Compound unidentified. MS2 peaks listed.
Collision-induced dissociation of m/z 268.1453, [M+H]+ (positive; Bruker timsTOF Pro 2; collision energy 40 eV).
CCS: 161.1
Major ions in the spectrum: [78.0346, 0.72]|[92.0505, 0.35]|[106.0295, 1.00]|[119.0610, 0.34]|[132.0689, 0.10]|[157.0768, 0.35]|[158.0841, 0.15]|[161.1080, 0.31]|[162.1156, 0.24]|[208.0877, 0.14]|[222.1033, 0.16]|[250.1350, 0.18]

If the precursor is [M+H]+, then M = 268.1453 - 1.0073 = 267.1380 Da.
12 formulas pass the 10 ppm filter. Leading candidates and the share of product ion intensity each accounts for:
C13H18FN3O2 -1.1 ppm, 71%
C14H22NO2P -3.0 ppm, 43%
C16H17N3O +3.2 ppm, 91%
C9H14FN9 +9.0 ppm, 62%
C13H21N3OS -9.4 ppm, 71%
We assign C16H17N3O, which fits the MS/MS peaks best (+3.2 ppm; RDBE = 10).
Can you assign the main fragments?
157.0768 C10H9N2+, loss of C6H9NO
119.0610 C7H7N2+, loss of C9H11NO
106.0295 C6H4NO+, loss of C10H14N2
92.0505 C6H6N+, loss of C10H12N2O
78.0346 C5H4N+, loss of C11H14N2O
Likely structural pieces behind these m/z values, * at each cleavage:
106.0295 *C(=O)c1cccnc1
92.0505 *Nc1ccccc1*
78.0346 *c1cccnc1
Record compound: N-[2-(pyrrolidin-1-yl)phenyl]pyridine-3-carboxamide [C16H17N3O] O=C(Nc1ccccc1N1CCCC1)c1cccnc1
